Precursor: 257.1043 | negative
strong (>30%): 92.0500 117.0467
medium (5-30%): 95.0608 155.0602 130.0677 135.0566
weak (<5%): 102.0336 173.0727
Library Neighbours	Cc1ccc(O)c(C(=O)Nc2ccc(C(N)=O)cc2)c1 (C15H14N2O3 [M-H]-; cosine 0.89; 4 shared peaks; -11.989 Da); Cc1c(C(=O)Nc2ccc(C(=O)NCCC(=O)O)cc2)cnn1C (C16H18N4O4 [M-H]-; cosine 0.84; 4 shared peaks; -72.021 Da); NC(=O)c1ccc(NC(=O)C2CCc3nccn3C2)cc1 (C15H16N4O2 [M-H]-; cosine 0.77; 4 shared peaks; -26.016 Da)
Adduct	[M-H]-
Neutral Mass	258.1117
Formula	C13H14N4O2
Fragments	117.0467 C7H5N2-; 95.0608 C5H7N2-; 92.0500 C6H6N-
Smiles	Cc1[nH]nc(C(=O)Nc2ccc(C(N)=O)cc2)c1C
Name	N-(4-carbamoylphenyl)-4,5-dimethyl-1H-pyrazole-3-carboxamide
Instrument	Bruker timsTOF Pro 2
Collision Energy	60 eV
Ccs	174.8
